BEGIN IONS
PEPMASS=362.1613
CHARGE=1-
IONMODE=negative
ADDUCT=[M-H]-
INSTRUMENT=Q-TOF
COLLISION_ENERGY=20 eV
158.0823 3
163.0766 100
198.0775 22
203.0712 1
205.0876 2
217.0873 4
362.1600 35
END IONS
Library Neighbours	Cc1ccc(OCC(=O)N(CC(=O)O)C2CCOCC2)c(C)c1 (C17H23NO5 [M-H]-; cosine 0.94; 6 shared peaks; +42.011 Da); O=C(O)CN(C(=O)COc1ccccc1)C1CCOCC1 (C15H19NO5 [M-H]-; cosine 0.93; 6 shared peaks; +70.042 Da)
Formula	C19H25NO6
Rdbe	8
Groups	carboxylic acid; amide; benzene ring
Smiles	CC1(C)Cc2cccc(OCC(=O)N(CC(=O)O)C3CCOCC3)c2O1
